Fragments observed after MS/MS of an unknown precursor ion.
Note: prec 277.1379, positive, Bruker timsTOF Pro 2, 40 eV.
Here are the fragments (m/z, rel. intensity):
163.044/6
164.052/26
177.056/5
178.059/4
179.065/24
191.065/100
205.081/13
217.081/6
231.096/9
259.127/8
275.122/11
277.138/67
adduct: [M+H]+
neutral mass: 276.1296
precursor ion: C15H21N2OS+
fragments: 231.096 C13H15N2S+, 205.081 C11H13N2S+, 191.065 C10H11N2S+, 179.065 C9H11N2S+, 164.052 C9H10NS+
formula: C15H20N2OS
rdbe: 7
groups: alcohol, aniline nitrogen, benzene ring, piperidine, thiazole
name: [1-(4,5-dimethyl-1,3-benzothiazol-2-yl)piperidin-4-yl]methanol
smiles: Cc1ccc2sc(N3CCC(CO)CC3)nc2c1C
